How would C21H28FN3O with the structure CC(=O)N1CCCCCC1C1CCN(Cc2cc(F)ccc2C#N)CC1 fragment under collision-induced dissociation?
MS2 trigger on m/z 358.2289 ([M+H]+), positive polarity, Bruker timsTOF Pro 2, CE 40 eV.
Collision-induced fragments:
ABUNDANT (> 30 %) at m/z 134.041 [C8H5FN+],163.067 [C9H8FN2+],316.218 [C19H27FN3+],358.229 [C21H29FN3O+].
LESS ABUNDANT (5–30 %) at m/z 81.070 [C6H9+],82.065 [C5H8N+],95.086 [C7H11+],98.097 [C6H12N+],136.056 [C8H7FN+],137.133 [C10H17+],140.108 [C8H14NO+],151.067 [C8H8FN2+],166.160 [C11H20N+],177.083 [C10H10FN2+],189.082 [C11H10FN2+],208.170 [C13H22NO+],217.113 [C13H14FN2+],299.192 [C19H24FN2+],330.198 [C19H25FN3O+],356.213.
Collision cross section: 183.6
